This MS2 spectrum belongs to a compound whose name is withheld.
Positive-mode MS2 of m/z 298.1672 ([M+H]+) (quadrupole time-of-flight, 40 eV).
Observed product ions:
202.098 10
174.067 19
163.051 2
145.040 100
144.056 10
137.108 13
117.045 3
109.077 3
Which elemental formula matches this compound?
C16H19N5O
Compound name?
N-[3-(3,5-dimethyl-1H-pyrazol-1-yl)propyl]imidazo[1,2-a]pyridine-2-carboxamide
In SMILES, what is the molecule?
Cc1cc(C)n(CCCNC(=O)c2cn3ccccc3n2)n1
